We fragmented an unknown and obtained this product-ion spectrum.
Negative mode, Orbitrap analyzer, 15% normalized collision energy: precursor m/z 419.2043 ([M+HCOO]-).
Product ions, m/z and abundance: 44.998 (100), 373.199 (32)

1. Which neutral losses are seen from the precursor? CH2O2 (formic acid from the adduct) to 373.199
2. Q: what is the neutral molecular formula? C18H26N6O3
3. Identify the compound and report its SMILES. CCOc1cc(NCC2CC(=O)N(CCOC)C2c2cnn(C)c2)ncn1
